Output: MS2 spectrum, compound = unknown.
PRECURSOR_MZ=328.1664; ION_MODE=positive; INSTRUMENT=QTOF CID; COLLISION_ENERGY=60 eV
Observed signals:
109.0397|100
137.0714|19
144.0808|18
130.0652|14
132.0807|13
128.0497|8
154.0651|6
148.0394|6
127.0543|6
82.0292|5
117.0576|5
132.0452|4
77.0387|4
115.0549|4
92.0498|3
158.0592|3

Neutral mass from [M+H]+: 328.1664 - 1.0073 = 327.1591 Da.
Within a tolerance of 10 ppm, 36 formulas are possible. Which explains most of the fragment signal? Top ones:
C11H21N9OS +0.4 ppm, 97%
C18H21N3O3 +2.5 ppm, 100%
C12H22N7O2P +5.7 ppm, 97%
C13H19F2N7O -8.5 ppm, 100%
Coverage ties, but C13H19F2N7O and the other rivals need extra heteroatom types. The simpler C18H21N3O3 is right (+2.5 ppm; RDBE 10).
Here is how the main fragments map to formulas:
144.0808 C10H10N+, loss of C8H12N2O3
137.0714 C7H9N2O+, loss of C11H13NO2
132.0807 C9H10N+, loss of C9H12N2O3
130.0652 C9H8N+, loss of C9H14N2O3
109.0397 C5H5N2O+, loss of C13H17NO2
Cleavage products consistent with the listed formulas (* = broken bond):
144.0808 *CC1CCN(*)c2ccccc21
137.0714 *C(=O)c1cnn(CC)c1C
132.0807 *C1CCN(*)c2ccccc21
130.0652 *C1CCN(*)c2ccccc21
Identified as CCn1ncc(C(=O)N2CCC(CC(=O)O)c3ccccc32)c1C (molecular formula C18H21N3O3).
